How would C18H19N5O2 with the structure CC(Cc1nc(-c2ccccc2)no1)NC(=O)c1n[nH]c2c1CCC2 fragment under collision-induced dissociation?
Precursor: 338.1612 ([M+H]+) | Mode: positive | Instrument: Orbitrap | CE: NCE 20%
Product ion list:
69.033,17 = C4H5O+|135.055,7 = C7H7N2O+|152.082,100 = C7H10N3O+|153.066,41|178.098,37 = C9H12N3O+|187.087,35 = C11H11N2O+|220.108,3|338.161,10 = C18H20N5O2+
